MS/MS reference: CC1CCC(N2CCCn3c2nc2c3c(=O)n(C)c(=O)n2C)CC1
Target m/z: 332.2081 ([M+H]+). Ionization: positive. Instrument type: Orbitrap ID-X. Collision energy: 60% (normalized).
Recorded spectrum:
strong (>30%): 151.0976 [C7H11N4+] 179.0926 [C8H11N4O+] 236.1138 [C10H14N5O2+] 55.0542 [C4H7+]
medium (5-30%): 208.0827 [C8H10N5O2+] 235.1062 [C10H13N5O2+] 247.1918 188.1181 123.0664 234.0989 [C10H12N5O2+]
weak (<5%): 332.2080 [C17H26N5O2+] 69.0698 [C5H9+]
